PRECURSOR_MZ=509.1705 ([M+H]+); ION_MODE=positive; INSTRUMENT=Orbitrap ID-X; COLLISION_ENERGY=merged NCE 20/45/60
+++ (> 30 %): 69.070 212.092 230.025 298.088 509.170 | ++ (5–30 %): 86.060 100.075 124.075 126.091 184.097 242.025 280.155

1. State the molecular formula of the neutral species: C25H27F3N2O4S
2. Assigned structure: c1oc(CN2CCOCC2)cc(=O)c1OCCCCCSc1ccnc2cc(C(F)(F)F)ccc12
